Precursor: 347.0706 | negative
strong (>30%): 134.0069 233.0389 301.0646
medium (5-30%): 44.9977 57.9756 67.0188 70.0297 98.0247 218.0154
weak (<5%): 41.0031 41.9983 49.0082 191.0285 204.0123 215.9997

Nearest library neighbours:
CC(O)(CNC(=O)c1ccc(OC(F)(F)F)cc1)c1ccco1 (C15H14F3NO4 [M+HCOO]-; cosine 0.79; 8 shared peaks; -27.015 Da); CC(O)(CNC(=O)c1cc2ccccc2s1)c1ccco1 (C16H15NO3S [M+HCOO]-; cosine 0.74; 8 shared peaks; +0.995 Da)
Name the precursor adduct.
[M+HCOO]-
Which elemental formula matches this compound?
C15H14N2O3S
Formula, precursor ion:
C16H15N2O5S-
Annotation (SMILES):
CC(O)(CNC(=O)c1ccc2ncsc2c1)c1ccco1
Which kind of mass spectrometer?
Orbitrap ID-X, MSn scans merged into one pseudo-MS2
Energy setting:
stepped or merged NCE 15/20/40/60
